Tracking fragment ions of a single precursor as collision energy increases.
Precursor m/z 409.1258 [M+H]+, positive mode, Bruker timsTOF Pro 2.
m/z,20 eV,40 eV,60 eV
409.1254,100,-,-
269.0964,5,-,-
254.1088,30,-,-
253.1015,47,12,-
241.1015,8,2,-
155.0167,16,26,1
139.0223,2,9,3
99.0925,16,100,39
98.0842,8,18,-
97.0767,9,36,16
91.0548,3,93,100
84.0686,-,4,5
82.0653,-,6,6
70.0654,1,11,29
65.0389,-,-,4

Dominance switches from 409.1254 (C19H25N2O4S2+) to 91.0548 (C7H7+) across the collision energy range.
FORMULA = C19H24N2O4S2
SMILES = c1cc(C)ccc1S(=O)(=O)N1CCN(S(=O)(=O)c2ccc(C)cc2)CC1C
